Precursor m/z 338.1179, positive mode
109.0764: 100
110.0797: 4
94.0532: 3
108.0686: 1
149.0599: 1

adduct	[M+H]+
candidate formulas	C13H24NO5PS (-1.9 ppm), C15H19N3O4S (+3.0 ppm), C15H19F4NOS (-5.1 ppm); 69 CHNOPSFCl formulas within 10 ppm
formula	C15H19N3O4S
fragments	109.0764 C6H9N2+; 94.0532 C5H6N2+
smiles	CCc1cc(CNS(=O)(=O)c2cc(C(=O)O)cc(C)c2C)[nH]n1
instrument	Bruker timsTOF Pro 2
collision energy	40 eV
